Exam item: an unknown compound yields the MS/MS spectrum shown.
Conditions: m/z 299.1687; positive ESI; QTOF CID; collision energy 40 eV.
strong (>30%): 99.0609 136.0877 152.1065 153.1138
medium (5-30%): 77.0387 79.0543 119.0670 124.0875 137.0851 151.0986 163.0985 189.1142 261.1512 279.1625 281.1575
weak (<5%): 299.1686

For [M+H]+ the neutral molecule weighs 299.1687 - 1.0073 = 298.1614.
Candidate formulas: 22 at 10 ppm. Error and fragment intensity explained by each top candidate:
C14H20F2N4O +3.0 ppm, 93%
C14H23FN4S -4.4 ppm, 87%
C17H19FN4 +6.9 ppm, 90%
The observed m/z 119.0670 matches C6H9F2+, which is contained in C14H20F2N4O and absent from C17H19FN4.
The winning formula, C14H20F2N4O, shows a +3.0 ppm deviation and RDBE 6.
So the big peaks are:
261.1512 C14H18FN4+, loss of FH3O
153.1138 C7H13N4+, loss of C7H8F2O
124.0875 C6H10N3+, loss of C8H11F2NO
99.0609 C6H8F+, loss of C8H13FN4O
79.0543 C6H7+, loss of C8H14F2N4O
Matched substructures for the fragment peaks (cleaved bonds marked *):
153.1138 *NCc1ccnc(N(C)C)n1
124.0875 *c1ccnc(N(C)C)n1
In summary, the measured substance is CN(C)c1nccc(CNC(=O)C2CCCC(F)(F)C2)n1, of composition C14H20F2N4O.
